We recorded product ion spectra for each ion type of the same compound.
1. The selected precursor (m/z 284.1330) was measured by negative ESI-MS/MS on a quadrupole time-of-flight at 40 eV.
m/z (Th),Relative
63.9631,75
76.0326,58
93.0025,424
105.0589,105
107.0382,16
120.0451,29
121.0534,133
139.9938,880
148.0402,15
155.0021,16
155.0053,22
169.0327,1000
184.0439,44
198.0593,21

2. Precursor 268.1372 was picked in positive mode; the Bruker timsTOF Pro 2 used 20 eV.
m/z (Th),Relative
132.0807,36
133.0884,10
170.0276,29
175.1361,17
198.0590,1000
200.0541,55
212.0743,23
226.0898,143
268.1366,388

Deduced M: 285.1403 from 284.1330 as [M-H]-; 285.1405 from 268.1372 as [M+H-H2O]+.
{"formula": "C14H23NO3S", "fragments": "from the [M+H-H2O]+ precursor, 226.0898 C11H16NO2S+; 198.0590 C9H12NO2S+; 132.0807 C9H10N+", "name": "1-{[4-(ethanesulfonyl)phenyl]amino}-2,3-dimethylbutan-2-ol", "smiles": "CCS(=O)(=O)c1ccc(NCC(C)(O)C(C)C)cc1"}
